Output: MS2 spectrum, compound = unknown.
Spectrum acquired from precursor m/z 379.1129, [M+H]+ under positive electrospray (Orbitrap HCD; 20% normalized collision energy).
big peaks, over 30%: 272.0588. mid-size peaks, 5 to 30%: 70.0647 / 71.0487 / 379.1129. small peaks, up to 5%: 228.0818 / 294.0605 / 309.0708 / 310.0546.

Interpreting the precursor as [M+H]+ gives M = 379.1129 - 1.0073, i.e. 378.1056 Da.
Mass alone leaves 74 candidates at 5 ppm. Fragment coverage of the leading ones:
C17H17F2N4O2P -0.3 ppm, 100%
C16H13F3N6O2 +1.1 ppm, 100%
C18H19FN2O4S +1.8 ppm, 100%
Peak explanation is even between C18H19FN2O4S and C16H13F3N6O2. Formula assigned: C18H19FN2O4S (+1.8 ppm, RDBE 10).
Fragment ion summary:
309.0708 C14H14FN2O3S+, loss of C4H6O
71.0487 C4H7O+, loss of C14H13FN2O3S
70.0647 C4H8N+, loss of C14H12FNO4S
In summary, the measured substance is Cc1cc(NC(=O)c2cccc(S(=O)(=O)NC3CCOC3)c2)ccc1F, of composition C18H19FN2O4S.
